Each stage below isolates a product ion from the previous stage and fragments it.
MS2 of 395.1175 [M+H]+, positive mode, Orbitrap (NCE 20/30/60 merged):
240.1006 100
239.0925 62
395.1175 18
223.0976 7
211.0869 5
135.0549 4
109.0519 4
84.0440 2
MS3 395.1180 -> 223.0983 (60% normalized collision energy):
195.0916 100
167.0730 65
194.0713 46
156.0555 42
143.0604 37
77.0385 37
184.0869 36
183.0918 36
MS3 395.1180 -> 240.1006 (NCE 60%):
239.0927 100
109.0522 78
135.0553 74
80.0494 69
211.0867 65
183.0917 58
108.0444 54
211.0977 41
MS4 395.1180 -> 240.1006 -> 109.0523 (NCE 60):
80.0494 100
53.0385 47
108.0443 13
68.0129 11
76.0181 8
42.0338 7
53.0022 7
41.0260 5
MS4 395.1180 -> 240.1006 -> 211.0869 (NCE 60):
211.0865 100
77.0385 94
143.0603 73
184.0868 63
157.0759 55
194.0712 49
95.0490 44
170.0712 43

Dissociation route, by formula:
C20H19N4O3S+ -(C7H8O3S)-> C13H11N4+
C20H19N4O3S+ -(C7H7O2S)-> C13H12N4O+ -(HN2)-> C13H11N2O+
1. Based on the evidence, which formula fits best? C20H18N4O3S
2. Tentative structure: Cc1ccc(S(=O)(=O)c2c(Nc3ccccc3)[nH]n3c(=O)cc(C)nc23)cc1
